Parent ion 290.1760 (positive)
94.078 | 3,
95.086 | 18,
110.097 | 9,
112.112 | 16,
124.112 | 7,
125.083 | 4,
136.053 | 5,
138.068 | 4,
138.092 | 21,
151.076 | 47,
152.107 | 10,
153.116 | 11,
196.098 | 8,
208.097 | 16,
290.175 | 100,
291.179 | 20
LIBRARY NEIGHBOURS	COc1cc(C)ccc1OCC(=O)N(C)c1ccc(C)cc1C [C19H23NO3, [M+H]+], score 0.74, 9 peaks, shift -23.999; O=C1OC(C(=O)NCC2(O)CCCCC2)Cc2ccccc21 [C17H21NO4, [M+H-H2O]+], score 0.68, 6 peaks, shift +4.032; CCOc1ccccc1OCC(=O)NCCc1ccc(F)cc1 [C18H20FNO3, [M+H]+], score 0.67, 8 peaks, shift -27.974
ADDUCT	[M+H-H2O]+
CANDIDATE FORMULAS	C10H22F5N5 (-0.8 ppm), C17H25NO4 (+3.0 ppm), C12H26ClN5O2 (+5.8 ppm), C10H22FN7O3 (+8.0 ppm); 15 CHNOPSFCl formulas within 10 ppm
FORMULA	C17H25NO4
FRAGMENTS	151.076 C9H11O2+, 138.092 C8H12NO+, 95.086 C7H11+
SMILES	COc1cc(C)ccc1OCC(=O)N1CCCC(C)(O)CC1
INSTRUMENT	Bruker timsTOF Pro 2
COLLISION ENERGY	20 eV
CCS	168.7
